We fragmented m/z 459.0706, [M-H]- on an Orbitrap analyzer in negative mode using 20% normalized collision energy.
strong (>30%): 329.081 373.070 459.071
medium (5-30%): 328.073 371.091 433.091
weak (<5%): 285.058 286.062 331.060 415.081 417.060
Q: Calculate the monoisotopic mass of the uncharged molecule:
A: 460.0794
Q: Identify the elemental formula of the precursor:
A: C25H15O9-
Q: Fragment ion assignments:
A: 373.070 C22H13O6-, 371.091 C23H15O5-, 331.060 C20H11O5-, 329.081 C21H13O4-, 328.073 C21H12O4-
Q: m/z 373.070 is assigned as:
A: C22H13O6-
Q: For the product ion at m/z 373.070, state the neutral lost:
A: C3H2O3
Q: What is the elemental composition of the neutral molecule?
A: C25H16O9
Q: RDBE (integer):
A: 18
Q: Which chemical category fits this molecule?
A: Organoheterocyclic compounds > Benzopyrans > 1-benzopyrans
Q: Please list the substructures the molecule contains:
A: carboxylic acid; ester; lactone; benzene ring
Q: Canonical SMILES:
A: c1(C(=O)O)ccc2c(c1)C(=O)OC21c2ccc(OC(C)=O)cc2Oc2cc(OC(C)=O)ccc21
Q: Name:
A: 5-Carboxyfluorescein diacetate
